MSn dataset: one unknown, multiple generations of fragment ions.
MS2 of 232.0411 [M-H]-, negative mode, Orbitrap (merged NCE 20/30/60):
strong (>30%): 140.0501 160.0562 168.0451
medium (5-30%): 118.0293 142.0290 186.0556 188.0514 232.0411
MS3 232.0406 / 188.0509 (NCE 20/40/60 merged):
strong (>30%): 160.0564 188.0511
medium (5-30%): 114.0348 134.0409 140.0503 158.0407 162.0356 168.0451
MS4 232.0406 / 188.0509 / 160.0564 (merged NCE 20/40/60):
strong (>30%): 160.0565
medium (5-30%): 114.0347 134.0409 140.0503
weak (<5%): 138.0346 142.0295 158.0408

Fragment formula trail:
C12H7FNO3-, minus CO2 gives C11H7FNO-, minus CO gives C10H7FN-
{"formula": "C12H8FNO3", "smiles": "O=C(O)c1ccc(=O)n(-c2ccccc2F)c1"}
